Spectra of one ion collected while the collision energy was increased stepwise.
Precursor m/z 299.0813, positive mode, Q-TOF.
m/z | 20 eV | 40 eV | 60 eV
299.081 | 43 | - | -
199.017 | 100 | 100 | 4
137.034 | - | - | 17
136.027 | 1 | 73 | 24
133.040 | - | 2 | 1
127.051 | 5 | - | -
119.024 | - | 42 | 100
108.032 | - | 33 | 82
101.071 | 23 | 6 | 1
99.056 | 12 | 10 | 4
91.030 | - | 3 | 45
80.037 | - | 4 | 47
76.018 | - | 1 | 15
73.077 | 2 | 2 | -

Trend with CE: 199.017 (C7H7N2O3S+) dominant early, 119.024 (C6H3N2O+) dominant late.
1. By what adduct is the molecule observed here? [M+H]+
2. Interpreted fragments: 199.017 C7H7N2O3S+; 119.024 C6H3N2O+; 108.032 C5H4N2O+; 101.071 C4H9N2O+; 99.056 C4H7N2O+; 91.030 C5H3N2+; 80.037 C4H4N2+; 76.018 C5H2N+
3. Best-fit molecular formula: C11H14N4O4S
4. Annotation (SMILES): CS(=O)(=O)c1ccc(NC(=O)N2CCNC(=O)C2)cn1
